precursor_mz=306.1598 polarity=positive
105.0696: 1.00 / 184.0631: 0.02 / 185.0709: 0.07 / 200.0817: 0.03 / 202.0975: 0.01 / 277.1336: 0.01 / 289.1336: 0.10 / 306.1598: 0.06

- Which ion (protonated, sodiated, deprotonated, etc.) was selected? [M+H]+
- Molecular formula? C19H19N3O
- Main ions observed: 289.1336 C19H17N2O+, 185.0709 C11H9N2O+, 105.0696 C8H9+
- Precursor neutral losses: H3N (ammonia) to 289.1336
- Deduced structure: Cc1ccc(CNCc2cccc(Oc3ncccn3)c2)cc1
- MS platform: Orbitrap ID-X
- Energy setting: NCE 20%
